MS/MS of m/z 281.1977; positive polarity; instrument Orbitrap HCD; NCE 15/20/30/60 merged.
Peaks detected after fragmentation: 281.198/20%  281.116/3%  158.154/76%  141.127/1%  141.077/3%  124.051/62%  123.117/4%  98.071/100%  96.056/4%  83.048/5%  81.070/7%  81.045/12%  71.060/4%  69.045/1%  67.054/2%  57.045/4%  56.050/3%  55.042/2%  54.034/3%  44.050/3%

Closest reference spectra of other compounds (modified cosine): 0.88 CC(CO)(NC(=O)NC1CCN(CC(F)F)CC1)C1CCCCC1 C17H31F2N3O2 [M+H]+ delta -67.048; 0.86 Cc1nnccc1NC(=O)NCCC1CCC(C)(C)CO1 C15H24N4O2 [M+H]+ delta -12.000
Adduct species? [M+H]+
Possible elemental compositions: C14H24N4O2 (+1.8 ppm), C13H29ClN2O2 (-4.8 ppm), C9H25ClN8 (+4.8 ppm); 5 CHNOPSFCl formulas within 5 ppm
Which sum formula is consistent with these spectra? C14H24N4O2
Formula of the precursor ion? C14H25N4O2+
Which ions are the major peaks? 158.154 C9H20NO+; 124.051 C5H6N3O+; 98.071 C4H8N3+
Candidate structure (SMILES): N(C(=O)Nc1ccnn1C)C(C)(CO)C1CCCCC1
